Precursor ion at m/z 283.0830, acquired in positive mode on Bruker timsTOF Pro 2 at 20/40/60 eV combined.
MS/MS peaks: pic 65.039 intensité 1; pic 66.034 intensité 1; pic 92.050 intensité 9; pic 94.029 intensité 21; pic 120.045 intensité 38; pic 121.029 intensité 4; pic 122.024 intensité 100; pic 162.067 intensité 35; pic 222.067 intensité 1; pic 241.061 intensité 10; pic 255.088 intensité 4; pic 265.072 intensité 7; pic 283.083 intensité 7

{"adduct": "[M+H]+", "formula": "C14H10N4O3", "smiles": "O=C(Nc1ccc(-c2nnco2)cc1)c1cccnc1O"}
